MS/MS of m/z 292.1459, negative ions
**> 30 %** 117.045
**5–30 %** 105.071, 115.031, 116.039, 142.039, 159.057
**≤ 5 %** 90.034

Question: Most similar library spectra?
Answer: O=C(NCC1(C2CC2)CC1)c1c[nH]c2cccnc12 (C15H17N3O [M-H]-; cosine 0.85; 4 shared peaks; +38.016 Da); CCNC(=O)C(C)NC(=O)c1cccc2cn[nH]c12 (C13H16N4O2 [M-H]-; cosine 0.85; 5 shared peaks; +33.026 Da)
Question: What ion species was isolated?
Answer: [M-H]-
Question: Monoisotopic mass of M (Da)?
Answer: 293.1528
Question: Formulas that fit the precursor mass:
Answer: C18H19N3O (+1.2 ppm), C10H23N5O3S (+3.5 ppm), C13H25FNO3P (-8.3 ppm); 16 CHNOPSFCl formulas within 10 ppm
Question: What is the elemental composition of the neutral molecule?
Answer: C18H19N3O
Question: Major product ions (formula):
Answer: 117.045 C7H5N2-; 115.031 C7H3N2-; 105.071 C8H9-
Question: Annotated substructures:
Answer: amide, benzene ring, pyrazole
Question: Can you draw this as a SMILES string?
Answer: Cc1ccccc1CC(C)NC(=O)c1cccc2cn[nH]c12
Question: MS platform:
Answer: Bruker timsTOF Pro 2
Question: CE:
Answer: 60 eV
Question: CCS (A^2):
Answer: 174.6
